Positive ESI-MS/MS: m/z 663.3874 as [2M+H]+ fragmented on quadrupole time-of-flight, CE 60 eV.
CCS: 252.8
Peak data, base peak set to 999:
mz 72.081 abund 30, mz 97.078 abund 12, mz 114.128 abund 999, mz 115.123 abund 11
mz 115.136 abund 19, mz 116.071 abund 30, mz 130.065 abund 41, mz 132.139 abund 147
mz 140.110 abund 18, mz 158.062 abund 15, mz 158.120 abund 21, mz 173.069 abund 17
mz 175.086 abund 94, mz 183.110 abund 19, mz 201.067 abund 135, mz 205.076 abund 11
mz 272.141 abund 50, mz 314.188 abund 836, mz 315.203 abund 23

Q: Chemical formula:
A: C18H25N3O3
Q: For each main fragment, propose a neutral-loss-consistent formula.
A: 314.188 C18H24N3O2+; 201.067 C11H9N2O2+; 175.086 C10H11N2O+; 132.139 C7H18NO+; 114.128 C7H16N+
Q: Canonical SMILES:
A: CC(C)N(CC(C)(C)O)C(=O)NCc1cc(=O)[nH]c2ccccc12
